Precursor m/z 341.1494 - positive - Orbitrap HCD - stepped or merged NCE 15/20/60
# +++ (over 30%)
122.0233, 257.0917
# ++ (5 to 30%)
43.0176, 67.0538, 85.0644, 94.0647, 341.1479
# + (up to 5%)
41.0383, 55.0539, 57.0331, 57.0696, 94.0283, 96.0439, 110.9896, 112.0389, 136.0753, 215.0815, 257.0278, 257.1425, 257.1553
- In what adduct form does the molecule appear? [M+H]+
- Neutral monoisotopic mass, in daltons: 340.1423
- Any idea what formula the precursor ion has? C19H21N2O4+
- Annotate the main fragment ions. 257.0917 C14H13N2O3+, 122.0233 C6H4NO2+, 94.0647 C6H8N+
- Which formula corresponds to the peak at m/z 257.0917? C14H13N2O3+
- For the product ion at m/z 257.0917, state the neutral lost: C5H8O
- Anything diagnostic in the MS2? 57.0696 = butyl cation
- Give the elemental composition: C19H20N2O4
- In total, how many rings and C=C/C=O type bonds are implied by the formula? 11
- Which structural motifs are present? amide, ketone, benzene ring, pyridine
- Give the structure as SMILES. C1(Oc2ccc(C(=O)Nc3cccc(C(C)=O)c3)cn2)CCOCC1
